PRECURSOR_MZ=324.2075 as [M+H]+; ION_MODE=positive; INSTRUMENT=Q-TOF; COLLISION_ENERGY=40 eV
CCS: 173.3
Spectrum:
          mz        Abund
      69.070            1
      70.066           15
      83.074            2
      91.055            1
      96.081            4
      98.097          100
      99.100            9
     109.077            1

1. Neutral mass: 323.1998
2. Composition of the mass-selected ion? C20H26N3O+
3. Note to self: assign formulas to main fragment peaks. 98.097 C6H12N+; 96.081 C6H10N+; 70.066 C4H8N+
4. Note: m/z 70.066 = C4H8N+
5. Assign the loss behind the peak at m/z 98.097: C14H14N2O
6. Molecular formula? C20H25N3O
7. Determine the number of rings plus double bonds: 10
8. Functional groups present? amide; tertiary amine; aniline nitrogen; benzene ring; piperidine
9. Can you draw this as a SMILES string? CN1CCC(Nc2ccccc2NC(=O)Cc2ccccc2)CC1
